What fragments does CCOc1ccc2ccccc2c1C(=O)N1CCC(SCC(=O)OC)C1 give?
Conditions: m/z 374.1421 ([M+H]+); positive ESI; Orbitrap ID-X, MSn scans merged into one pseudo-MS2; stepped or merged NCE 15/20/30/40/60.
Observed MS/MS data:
# m/z | relative abundance
199.0753 | 14.8
181.0648 | 35.3
171.0440 | 100.0
153.0698 | 20.8
152.0619 | 25.7
151.0542 | 2.1
143.0490 | 59.5
115.0541 | 99.0
89.0385 | 19.7
65.0385 | 10.6
63.0228 | 7.1
